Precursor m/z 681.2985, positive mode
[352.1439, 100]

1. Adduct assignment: [2M+Na]+
2. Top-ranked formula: C18H20FN3O2
3. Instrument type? Bruker timsTOF Pro 2
4. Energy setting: 20 eV
5. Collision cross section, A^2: 277.2
